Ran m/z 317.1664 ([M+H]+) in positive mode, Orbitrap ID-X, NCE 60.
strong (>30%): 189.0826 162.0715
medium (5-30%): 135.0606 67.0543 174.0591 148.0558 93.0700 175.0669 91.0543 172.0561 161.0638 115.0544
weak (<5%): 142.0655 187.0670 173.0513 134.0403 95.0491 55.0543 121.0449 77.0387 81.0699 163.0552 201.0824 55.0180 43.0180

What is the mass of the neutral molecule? 316.1587. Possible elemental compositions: C10H23ClF2N6O (+0.4 ppm), C20H25ClO (-0.9 ppm), C9H23F2N6O2P (+1.0 ppm), C18H21FN2O2 (+1.3 ppm), C8H22F2N8OS (-4.5 ppm); 18 CHNOPSFCl formulas within 5 ppm. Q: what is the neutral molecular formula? C18H21FN2O2. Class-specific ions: 91.0543 = benzyl/tropylium. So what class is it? Isoindoles and derivatives / Isoindoles. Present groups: alcohol; benzene ring; imidazole; aryl fluoride. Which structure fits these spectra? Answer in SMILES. c1ncn2c1-c1cccc(F)c1C2CC(O)C1CCC(O)CC1.
